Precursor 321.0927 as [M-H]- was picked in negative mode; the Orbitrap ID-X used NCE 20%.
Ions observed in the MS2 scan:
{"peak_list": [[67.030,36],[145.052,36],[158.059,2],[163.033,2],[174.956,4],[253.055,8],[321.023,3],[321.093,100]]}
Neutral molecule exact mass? 322.1001. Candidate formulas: C16H14N6S (-0.3 ppm), C10H21F3N2O2S2 (+1.0 ppm), C17H20Cl2N2 (-1.2 ppm); 34 CHNOPSFCl formulas within 5 ppm. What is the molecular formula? C16H14N6S. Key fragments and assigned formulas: 253.055 C13H9N4S-, 145.052 C7H5N4-, 67.030 C3H3N2-. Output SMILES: c1cnc2ncnc(NCC(c3ccsc3)n3cccn3)c2c1.
